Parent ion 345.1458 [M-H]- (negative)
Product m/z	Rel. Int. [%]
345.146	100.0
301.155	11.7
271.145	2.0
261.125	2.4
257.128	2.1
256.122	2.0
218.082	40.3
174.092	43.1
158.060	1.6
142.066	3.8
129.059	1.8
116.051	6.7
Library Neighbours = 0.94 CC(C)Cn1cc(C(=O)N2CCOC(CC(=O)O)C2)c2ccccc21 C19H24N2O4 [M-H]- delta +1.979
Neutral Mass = 346.1529
Candidate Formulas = C18H22N2O5 (+0.6 ppm), C13H25F3N2O3S (-2.1 ppm), C11H20ClFN10 (-4.1 ppm), C12H20F2N8S (+9.0 ppm); 68 CHNOPSFCl formulas within 10 ppm
Formula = C18H22N2O5
Neutral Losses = CO2 (carbon dioxide) to 301.155
Smiles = COCCn1cc(C(=O)N2CCOC(CC(=O)O)C2)c2ccccc21
Instrument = Bruker timsTOF Pro 2
Collision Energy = 20/40/60 eV combined
Ccs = 180.8
